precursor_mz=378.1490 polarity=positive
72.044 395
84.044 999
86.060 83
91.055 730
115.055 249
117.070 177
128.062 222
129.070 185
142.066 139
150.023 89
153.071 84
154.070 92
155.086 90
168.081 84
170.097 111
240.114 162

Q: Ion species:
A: [M+H]+
Q: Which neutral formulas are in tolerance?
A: C18H23N3O4S (+2.1 ppm), C14H22F2N5O3P (-2.9 ppm), C17H25ClFNO5 (+3.2 ppm), C11H20FN9O3S (+6.2 ppm), C13H28ClNO9 (-9.4 ppm); 99 CHNOPSFCl formulas within 10 ppm
Q: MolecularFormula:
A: C18H23N3O4S
Q: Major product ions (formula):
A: 91.055 C7H7+, 84.044 C4H6NO+, 72.044 C3H6NO+
Q: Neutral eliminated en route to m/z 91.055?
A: C11H17N3O4S
Q: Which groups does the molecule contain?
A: sulfonamide, benzene ring, morpholine
Q: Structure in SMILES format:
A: CS(=O)(=O)N1CCOC(c2nnc(C3(Cc4ccccc4)CCC3)o2)C1
Q: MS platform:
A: Bruker timsTOF Pro 2
Q: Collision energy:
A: 60 eV
Q: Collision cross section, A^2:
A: 181.1
